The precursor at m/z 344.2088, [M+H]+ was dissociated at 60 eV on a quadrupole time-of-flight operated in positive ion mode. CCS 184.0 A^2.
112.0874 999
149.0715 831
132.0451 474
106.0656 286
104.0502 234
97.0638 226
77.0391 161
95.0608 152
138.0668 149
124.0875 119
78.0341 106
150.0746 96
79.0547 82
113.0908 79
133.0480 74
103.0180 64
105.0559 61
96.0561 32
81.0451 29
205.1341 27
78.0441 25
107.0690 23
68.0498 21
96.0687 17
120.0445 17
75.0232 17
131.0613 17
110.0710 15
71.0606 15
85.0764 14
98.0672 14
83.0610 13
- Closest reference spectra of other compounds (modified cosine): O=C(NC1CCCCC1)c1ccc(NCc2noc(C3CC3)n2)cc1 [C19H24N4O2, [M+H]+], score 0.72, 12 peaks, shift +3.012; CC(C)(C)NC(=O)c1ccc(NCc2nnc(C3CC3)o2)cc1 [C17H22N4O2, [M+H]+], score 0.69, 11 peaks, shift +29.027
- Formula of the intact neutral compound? C18H25N5O2
- What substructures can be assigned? amide; aniline nitrogen; benzene ring; pyrazole
- Tentative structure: Cc1cc(NC(=O)CNc2ccc(C(=O)NC(C)(C)C)cc2)n(C)n1
- Exam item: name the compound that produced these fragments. N-tert-butyl-4-({[(1,3-dimethyl-1H-pyrazol-5-yl)carbamoyl]methyl}amino)benzamide
